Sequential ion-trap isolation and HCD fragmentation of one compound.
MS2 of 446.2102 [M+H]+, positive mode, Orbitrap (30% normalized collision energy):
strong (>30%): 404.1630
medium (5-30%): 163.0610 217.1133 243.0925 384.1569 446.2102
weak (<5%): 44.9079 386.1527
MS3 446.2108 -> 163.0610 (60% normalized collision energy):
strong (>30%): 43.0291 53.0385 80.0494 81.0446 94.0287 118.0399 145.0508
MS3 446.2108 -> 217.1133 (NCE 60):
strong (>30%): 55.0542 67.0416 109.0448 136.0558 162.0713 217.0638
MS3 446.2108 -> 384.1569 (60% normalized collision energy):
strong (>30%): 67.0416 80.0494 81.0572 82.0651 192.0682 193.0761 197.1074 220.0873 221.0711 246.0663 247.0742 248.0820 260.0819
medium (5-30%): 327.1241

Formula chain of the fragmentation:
C24H25FN7O+ -(C11H11N5O)-> C13H14FN2+
C24H25FN7O+ -(C3H7F)-> C21H18N7O+
1. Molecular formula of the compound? C24H24FN7O
2. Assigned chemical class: Imidazoles
3. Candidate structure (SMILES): c1(-n2cnc(C3CC3)c2)cc(C(=O)Nc2cccc(-c3nncn3C(C)C)n2)c(F)cc1C
4. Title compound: Selonsertib
